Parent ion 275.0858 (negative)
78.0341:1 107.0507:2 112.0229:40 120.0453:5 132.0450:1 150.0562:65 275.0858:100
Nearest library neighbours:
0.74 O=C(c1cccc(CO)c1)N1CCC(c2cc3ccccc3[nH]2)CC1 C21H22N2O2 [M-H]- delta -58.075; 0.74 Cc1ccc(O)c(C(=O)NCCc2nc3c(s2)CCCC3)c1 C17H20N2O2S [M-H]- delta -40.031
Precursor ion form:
[M-H]-
What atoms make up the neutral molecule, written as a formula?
C14H16N2O2S
Formula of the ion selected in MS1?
C14H15N2O2S-
Annotate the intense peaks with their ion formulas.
150.0562 C8H8NO2-; 120.0453 C7H6NO-; 112.0229 C5H6NS-
Loss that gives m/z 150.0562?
C6H7NS
Structure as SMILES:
Cc1nc(CNC(=O)c2cccc(CO)c2)sc1C
Name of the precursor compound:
N-[(4,5-dimethyl-1,3-thiazol-2-yl)methyl]-3-(hydroxymethyl)benzamide
Instrument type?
Bruker timsTOF Pro 2
Collision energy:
20 eV
Collision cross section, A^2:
172.0
